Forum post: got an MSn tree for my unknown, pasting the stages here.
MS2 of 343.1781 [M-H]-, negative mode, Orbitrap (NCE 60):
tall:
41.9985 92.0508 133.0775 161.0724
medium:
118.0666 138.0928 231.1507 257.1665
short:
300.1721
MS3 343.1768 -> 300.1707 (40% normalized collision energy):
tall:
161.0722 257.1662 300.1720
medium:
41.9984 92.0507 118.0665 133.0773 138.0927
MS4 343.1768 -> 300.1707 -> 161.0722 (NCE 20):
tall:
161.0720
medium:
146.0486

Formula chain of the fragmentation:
C18H23N4O3- -(CHNO)-> C17H22N3O2- -(C8H13NO)-> C9H9N2O-
Predicted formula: C18H24N4O3
SMILES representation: CC1(c2cccc(NC(=O)CCC3CCNCC3)c2)NC(=O)NC1=O
